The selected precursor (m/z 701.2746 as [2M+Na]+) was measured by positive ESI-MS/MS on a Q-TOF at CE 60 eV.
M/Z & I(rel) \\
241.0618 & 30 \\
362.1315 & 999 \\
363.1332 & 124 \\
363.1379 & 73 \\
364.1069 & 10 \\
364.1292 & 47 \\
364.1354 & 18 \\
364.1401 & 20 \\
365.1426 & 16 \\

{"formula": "C13H23F2N3O3S", "precursor_ion": "C26H46F4N6NaO6S2+", "fragments": "241.0618 C8H14N2NaO3S+", "smiles": "CS(=O)(=O)N1CCC(CNC(=O)N2CCCC2C(F)F)CC1"}
